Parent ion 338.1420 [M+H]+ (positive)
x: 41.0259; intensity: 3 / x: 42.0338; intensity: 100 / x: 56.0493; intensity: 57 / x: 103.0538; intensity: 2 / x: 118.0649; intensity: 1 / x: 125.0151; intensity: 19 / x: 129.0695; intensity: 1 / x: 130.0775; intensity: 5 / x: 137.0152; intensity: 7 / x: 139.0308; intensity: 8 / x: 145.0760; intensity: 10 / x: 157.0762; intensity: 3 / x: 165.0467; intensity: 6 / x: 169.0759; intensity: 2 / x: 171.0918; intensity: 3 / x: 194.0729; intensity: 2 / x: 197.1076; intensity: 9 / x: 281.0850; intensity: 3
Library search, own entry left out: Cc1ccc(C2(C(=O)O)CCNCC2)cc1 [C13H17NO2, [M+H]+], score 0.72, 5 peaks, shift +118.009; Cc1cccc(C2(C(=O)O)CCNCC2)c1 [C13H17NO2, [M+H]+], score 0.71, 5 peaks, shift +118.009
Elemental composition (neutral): C20H20ClN3
Fragment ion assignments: 197.1076 C13H13N2+, 165.0467 C10H10Cl+, 145.0760 C9H9N2+, 139.0308 C8H8Cl+, 137.0152 C8H6Cl+, 125.0151 C7H6Cl+, 56.0493 C3H6N+, 42.0338 C2H4N+
Q: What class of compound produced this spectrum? Benzene and substituted derivatives / Diphenylmethanes
Deduced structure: Clc1ccc(C2(c3ccc(-c4cn[nH]c4)cc3)CCNCC2)cc1
MS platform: Orbitrap ID-X
Collision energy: NCE 60%
